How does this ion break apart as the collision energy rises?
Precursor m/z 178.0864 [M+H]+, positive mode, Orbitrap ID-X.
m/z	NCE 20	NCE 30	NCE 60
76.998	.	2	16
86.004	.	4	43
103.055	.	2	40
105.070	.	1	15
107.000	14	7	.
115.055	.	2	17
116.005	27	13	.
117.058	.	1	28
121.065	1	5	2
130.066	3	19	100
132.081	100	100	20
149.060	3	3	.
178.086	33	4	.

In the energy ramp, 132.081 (C9H10N+) starts as the base peak and 130.066 (C9H8N+) ends as it.
fragments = 132.081 C9H10N+; 130.066 C9H8N+; 117.058 C8H7N+; 115.055 C9H7+; 105.070 C8H9+; 103.055 C8H7+
formula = C10H11NO2
smiles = O=C(O)C1CNCc2ccccc21
